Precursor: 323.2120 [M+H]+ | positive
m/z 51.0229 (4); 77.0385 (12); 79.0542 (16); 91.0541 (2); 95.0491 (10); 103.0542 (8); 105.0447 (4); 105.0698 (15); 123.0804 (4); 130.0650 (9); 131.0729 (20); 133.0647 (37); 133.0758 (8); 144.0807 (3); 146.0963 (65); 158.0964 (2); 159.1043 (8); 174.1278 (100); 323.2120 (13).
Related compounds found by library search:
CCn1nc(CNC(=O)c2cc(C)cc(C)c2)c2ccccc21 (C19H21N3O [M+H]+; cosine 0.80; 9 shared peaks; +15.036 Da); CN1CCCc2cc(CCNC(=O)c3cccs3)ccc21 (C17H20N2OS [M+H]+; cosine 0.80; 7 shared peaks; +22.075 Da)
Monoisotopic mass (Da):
322.2045
Neutral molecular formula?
C21H26N2O
Class-specific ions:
91.0541 = benzyl/tropylium, 77.0385 = phenyl
Structure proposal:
Cc1ccc(C(=O)NCCc2ccc3c(c2)CCCN3C)cc1C
Instrument:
Orbitrap ID-X, MSn scans merged into one pseudo-MS2
Collision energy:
NCE 20/30/40/60 merged
